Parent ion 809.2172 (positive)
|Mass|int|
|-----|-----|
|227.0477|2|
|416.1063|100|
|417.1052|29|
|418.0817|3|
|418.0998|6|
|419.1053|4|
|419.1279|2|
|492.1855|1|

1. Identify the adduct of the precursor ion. [2M+Na]+
2. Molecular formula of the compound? C21H19N3O3S
3. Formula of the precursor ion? C42H38N6NaO6S2+
4. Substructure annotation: methoxy, thioether, benzene ring
5. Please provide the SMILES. COc1ccc2c(CSc3nnc(C)n3-c3ccc(C)cc3)cc(=O)oc2c1
6. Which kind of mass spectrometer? Bruker timsTOF Pro 2
7. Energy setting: 40 eV
8. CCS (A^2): 281.6
